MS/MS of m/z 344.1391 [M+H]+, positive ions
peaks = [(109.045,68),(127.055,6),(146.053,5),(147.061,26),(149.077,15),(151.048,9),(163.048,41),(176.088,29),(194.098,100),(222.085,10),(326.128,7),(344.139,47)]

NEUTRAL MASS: 343.1308
FORMULA: C16H17F4N3O
FRAGMENTS: 222.085 C8H11F3N3O+, 194.098 C11H13FNO+, 151.048 C5H6F3N2+, 149.077 C10H10F+, 109.045 C7H6F+
GROUPS: alcohol, tertiary amine, benzene ring, pyrrolidine, imidazole, trifluoromethyl, aryl fluoride
SMILES: c1(C2CC(O)CN2Cc2nccn2CC(F)(F)F)ccc(F)cc1
INSTRUMENT: Bruker timsTOF Pro 2
COLLISION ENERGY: stepped 20/40/60 eV
CCS: 171.0
